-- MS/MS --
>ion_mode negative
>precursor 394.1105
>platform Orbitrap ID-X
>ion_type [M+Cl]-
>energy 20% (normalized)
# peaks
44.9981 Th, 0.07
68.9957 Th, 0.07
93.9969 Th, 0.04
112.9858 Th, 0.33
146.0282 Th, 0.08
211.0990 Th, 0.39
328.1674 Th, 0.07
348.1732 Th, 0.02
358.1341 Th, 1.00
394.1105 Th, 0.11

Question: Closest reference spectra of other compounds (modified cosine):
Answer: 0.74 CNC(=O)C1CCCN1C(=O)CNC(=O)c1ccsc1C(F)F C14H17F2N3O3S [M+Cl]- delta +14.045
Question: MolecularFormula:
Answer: C17H21N5O2S
Question: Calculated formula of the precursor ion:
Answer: C17H21ClN5O2S-
Question: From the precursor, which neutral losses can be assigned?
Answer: ClH (hydrogen chloride) to 358.1341
Question: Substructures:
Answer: sulfonamide, pyridine, pyrimidine
Question: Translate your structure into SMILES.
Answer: CS(=O)(=O)NC1CC(Nc2nc(-c3cccnc3)nc3c2CCC3)C1
